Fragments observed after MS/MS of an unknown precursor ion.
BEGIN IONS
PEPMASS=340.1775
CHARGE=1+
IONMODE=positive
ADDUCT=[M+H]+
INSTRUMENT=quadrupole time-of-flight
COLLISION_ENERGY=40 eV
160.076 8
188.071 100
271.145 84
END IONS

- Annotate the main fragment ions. 271.145 C16H19N2O2+; 188.071 C11H10NO2+; 160.076 C10H10NO+
- Identify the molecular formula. C18H21N5O2
- Structural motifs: amide, lactam, benzene ring, pyrrolidine
- Can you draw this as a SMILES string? O=C(c1ccc(N2CCCC2=O)cc1)N1CCCC1Cn1ccnn1
